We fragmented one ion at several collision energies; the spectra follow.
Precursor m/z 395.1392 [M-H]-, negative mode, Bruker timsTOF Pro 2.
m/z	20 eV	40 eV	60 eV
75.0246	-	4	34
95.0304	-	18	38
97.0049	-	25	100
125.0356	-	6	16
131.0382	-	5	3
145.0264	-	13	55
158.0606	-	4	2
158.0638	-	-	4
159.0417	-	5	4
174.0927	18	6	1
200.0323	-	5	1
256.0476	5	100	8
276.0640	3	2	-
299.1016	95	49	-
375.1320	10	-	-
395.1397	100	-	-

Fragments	299.1016 C14H14F3N2O2-, 256.0476 C11H7F3N2O2-, 174.0927 C11H12NO-, 145.0264 C7H4F3-, 95.0304 C6H4F-, 75.0246 C6H3-
Formula	C20H20F4N2O2
Smiles	CC(C)C(NC(=O)c1ccccc1F)C(=O)NCc1cccc(C(F)(F)F)c1
Name	2-[(2-fluorophenyl)formamido]-3-methyl-N-{[3-(trifluoromethyl)phenyl]methyl}butanamide
